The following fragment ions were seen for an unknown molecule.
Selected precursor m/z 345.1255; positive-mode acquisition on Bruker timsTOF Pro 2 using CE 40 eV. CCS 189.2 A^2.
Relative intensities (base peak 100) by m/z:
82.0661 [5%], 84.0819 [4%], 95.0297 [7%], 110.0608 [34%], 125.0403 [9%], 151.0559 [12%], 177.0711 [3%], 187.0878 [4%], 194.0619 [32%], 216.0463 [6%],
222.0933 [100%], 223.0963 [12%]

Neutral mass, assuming [M+H]+: 345.1255 - 1.0073 = 344.1182 Da.
Elemental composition C18H17FN2O4 (+2.9 ppm, RDBE 11), picked from 83 formulas within 10 ppm.
Peak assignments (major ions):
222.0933 C12H13FNO2+, loss of C6H5NO2
194.0619 C10H9FNO2+, loss of C8H9NO2
151.0559 C9H8FO+, loss of C9H10N2O3
125.0403 C7H6FO+, loss of C11H12N2O3
95.0297 C6H4F+, loss of C12H14N2O4
Bond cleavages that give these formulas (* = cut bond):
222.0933 *C(=O)N1CCC(Oc2ccc(F)cc2)CC1
125.0403 *C(*)Oc1ccc(F)cc1
95.0297 *c1ccc(F)cc1
The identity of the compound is O=C(O)c1ccc(C(=O)N2CCC(Oc3ccc(F)cc3)CC2)cn1, formula C18H17FN2O4.
